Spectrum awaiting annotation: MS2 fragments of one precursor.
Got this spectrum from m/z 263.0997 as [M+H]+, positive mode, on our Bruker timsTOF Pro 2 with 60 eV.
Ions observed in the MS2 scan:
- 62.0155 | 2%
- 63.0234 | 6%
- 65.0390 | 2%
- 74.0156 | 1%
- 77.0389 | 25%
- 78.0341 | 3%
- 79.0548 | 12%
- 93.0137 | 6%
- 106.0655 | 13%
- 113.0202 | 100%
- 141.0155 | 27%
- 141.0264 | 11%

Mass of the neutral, [M+H]+ basis: 263.0997 - 1.0073 = 262.0924 Da
Elemental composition C14H12F2N2O (+2.5 ppm, RDBE 9), picked from 22 formulas within 10 ppm.
Assign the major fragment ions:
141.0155 C7H3F2O+, loss of C7H10N2
113.0202 C6H3F2+, loss of C8H10N2O
106.0655 C7H8N+, loss of C7H5F2NO
77.0389 C6H5+, loss of C8H8F2N2O; phenyl
63.0234 C5H3+, loss of C9H10F2N2O
Here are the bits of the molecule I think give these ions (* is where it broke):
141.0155 *C(=O)c1cccc(F)c1F
113.0202 *c1cccc(F)c1F
106.0655 *Cc1ncccc1C
The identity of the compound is C(=O)(NCc1ncccc1C)c1cccc(F)c1F, formula C14H12F2N2O.
